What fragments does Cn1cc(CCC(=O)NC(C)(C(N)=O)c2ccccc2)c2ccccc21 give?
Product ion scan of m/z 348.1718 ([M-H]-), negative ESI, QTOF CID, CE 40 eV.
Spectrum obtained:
156.082 100.0 C11H10N-; 158.097 67.4 C11H12N-; 305.164 19.4 C20H21N2O-
CCS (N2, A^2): 187.2
